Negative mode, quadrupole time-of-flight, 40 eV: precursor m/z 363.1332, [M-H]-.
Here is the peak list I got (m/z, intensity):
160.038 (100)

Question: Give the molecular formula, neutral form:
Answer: C19H19F3N2O2
Question: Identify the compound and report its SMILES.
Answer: c1cc(C(F)(F)F)ccc1NC(=O)CC(NC(C)=O)c1ccc(C)cc1
